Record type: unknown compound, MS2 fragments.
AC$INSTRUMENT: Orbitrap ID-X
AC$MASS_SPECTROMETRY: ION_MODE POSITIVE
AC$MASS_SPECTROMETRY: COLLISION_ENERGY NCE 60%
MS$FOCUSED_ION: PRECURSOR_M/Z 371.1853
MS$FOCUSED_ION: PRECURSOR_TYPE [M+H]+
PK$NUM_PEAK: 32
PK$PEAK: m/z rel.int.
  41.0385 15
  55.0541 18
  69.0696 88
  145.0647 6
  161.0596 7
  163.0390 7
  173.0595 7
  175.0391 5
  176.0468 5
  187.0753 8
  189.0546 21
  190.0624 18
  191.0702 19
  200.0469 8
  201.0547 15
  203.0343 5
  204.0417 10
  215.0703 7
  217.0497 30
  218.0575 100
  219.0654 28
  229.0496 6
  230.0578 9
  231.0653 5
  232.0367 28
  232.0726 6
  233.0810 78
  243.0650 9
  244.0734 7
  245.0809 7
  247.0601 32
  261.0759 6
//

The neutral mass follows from [M+H]+ as 371.1853 - 1.0073 = 370.1780 Da.
With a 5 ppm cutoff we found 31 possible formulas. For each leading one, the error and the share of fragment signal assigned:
C22H26O5 0.0 ppm, 100%
C20H28F2O2S +0.6 ppm, 99%
C17H27ClN4O3 +2.3 ppm, 79%
C13H25F3N6OS +4.8 ppm, 82%
Top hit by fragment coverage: C22H26O5 [0.0 ppm, RDBE 10]
Fragment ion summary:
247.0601 C13H11O5+, loss of C9H16
233.0810 C13H13O4+, loss of C9H14O
218.0575 C12H10O4+, loss of C10H17O
217.0497 C12H9O4+, loss of C10H18O
69.0696 C5H9+, loss of C17H18O5; prenyl cation
The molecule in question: Furaquinocin C (C22H26O5), SMILES C(CCC1(C)c2c(O)cc3c(c2OC1C)C(=O)C(C)=C(OC)C3=O)=C(C)C.
Which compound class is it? Organoheterocyclic compounds / Naphthofurans
